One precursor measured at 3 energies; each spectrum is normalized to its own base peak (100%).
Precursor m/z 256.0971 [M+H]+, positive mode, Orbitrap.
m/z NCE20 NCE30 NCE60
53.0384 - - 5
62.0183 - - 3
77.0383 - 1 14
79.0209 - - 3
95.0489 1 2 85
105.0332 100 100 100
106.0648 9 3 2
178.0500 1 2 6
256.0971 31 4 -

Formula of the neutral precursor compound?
C15H13NO3
Ontology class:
Organooxygen compounds / Carbonyl compounds
Best-matching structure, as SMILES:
O=C(c1ccccc1)c1ccc2n1CCC2C(=O)O
Identify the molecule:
Ketorolac
